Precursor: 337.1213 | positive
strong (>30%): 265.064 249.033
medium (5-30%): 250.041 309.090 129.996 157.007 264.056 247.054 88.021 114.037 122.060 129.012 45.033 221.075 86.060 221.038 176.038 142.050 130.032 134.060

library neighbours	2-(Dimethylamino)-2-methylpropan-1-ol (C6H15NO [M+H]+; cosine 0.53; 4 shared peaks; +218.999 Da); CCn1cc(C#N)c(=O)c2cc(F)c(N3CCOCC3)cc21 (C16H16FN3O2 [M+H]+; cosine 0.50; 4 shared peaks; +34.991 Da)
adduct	[M+H]+
candidate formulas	C16H20N2O4S (-1.1 ppm), C10H23Cl2FN4O3 (+2.7 ppm), C24H16O2 (-3.0 ppm), C9H23ClFN4O4P (+3.2 ppm), C15H18FN4O2P (-3.3 ppm); 43 CHNOPSFCl formulas within 5 ppm
formula	C16H20N2O4S
fragments	309.090 C14H17N2O4S+; 265.064 C12H13N2O3S+; 264.056 C12H12N2O3S+; 247.054 C12H11N2O2S+; 45.033 C2H5O+
groups	ester; alcohol; methoxy; benzene ring; thiazole
name	ethyl 3-(2-hydroxyethyl)-2-[(4-methoxyphenyl)imino]-4-methyl-2,3-dihydro-1,3-thiazole-5-carboxylate
smiles	CCOC(=O)c1sc(=Nc2ccc(OC)cc2)n(CCO)c1C
instrument	Orbitrap ID-X
collision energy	NCE 60%
